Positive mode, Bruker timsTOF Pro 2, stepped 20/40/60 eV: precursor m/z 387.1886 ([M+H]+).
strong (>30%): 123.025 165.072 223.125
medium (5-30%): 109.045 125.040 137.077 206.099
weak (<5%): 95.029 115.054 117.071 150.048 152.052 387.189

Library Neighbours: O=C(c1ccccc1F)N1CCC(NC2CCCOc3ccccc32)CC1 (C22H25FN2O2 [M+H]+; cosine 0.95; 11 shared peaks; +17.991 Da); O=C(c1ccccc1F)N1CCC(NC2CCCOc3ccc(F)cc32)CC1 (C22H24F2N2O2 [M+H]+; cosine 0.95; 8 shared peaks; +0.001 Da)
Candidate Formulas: C13H27FN4O8 (+0.1 ppm), C22H24F2N2O2 (+1.9 ppm), C19H28ClF5 (+3.5 ppm), C17H22F4N6 (-7.5 ppm); 87 CHNOPSFCl formulas within 10 ppm
Formula: C22H24F2N2O2
Smiles: O=C(c1ccccc1F)N1CCC(NC2CCCOc3cc(F)ccc32)CC1
